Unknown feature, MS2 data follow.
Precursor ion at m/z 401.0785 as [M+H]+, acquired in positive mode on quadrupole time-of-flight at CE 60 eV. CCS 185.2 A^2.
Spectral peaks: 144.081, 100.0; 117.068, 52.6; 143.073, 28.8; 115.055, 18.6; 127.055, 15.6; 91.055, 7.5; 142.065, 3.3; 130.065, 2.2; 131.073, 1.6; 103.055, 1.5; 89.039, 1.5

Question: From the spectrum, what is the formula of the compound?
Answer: C17H15F3N2O4S
Question: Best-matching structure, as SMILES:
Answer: O=S(=O)(NCCc1cccc2[nH]ccc12)c1c(O)cccc1OC(F)(F)F
